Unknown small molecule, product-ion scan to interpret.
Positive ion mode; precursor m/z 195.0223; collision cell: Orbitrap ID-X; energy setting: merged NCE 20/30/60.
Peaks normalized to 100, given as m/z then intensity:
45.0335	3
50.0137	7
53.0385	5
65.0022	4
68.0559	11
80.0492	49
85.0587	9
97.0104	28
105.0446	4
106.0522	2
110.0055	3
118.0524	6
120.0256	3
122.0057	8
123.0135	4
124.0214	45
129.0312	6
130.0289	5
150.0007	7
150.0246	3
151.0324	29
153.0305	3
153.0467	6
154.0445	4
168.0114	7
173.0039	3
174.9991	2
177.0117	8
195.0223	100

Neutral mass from [M+H]+: 195.0223 - 1.0073 = 194.0150 Da.
4 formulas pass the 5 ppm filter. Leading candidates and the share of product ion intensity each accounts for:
C8H6N2O2S +0.1 ppm, 80%
C7H8ClFO3 +2.2 ppm, 17%
C8H3F5 -2.4 ppm, 0%
C6H8FO4P +3.1 ppm, 15%
Best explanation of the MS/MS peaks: C8H6N2O2S (+0.1 ppm, RDBE 7).
Sub-formulas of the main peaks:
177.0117 C8H5N2OS+, loss of water (H2O)
151.0324 C7H7N2S+, loss of carbon dioxide (CO2)
Fragment-to-structure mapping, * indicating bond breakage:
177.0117 *C(=O)c1ccc(-c2cn[nH]c2)s1
151.0324 *c1ccc(-c2cn[nH]c2)s1
Thus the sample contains 5-(1H-Pyrazol-4-yl)thiophene-2-carboxylic Acid (C8H6N2O2S), drawn as c1(-c2cn[nH]c2)ccc(C(=O)O)s1.
